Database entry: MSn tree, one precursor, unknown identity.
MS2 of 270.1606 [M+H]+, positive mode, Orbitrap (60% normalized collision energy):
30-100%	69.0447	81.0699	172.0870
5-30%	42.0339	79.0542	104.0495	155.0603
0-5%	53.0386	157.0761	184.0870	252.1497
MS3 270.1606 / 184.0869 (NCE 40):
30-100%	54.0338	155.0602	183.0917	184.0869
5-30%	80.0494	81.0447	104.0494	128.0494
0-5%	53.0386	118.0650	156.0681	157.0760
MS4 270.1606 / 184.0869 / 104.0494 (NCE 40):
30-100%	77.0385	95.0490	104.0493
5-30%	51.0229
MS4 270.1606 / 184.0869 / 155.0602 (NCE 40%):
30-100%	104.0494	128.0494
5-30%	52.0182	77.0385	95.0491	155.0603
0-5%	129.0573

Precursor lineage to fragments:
C16H20N3O+, minus C5H10O gives C11H10N3+, minus CH3N gives C10H7N2+
1. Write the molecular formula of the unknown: C16H19N3O
2. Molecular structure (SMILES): OC1CCCCC1Nc1ccnc(-c2ccccc2)n1
